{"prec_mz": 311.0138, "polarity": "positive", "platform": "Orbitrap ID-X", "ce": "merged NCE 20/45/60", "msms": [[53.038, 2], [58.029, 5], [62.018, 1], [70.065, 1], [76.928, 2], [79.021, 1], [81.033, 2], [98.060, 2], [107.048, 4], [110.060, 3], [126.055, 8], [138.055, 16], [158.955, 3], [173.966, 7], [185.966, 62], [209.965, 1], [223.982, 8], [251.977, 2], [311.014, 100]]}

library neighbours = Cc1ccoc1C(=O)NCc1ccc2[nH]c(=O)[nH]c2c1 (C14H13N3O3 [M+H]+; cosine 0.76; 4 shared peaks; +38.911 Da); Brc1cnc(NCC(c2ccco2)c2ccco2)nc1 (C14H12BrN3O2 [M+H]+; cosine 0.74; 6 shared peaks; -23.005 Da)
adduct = [M+H]+
neutral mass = 310.0065
formula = C11H11BrN4O2
smiles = CN1C(=O)C2CN(c3ncc(Br)cn3)CC2C1=O
